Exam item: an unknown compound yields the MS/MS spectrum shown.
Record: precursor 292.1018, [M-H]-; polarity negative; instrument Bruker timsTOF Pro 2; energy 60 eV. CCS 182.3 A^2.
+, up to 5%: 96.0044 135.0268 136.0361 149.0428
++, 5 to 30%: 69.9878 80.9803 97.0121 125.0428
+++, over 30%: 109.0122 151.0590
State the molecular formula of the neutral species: C15H19NO3S
What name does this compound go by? 1-(5-methyl-4,5,6,7-tetrahydro-1-benzothiophene-2-carbonyl)pyrrolidine-3-carboxylic acid
What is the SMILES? C1CC(C)Cc2cc(C(=O)N3CCC(C(=O)O)C3)sc21
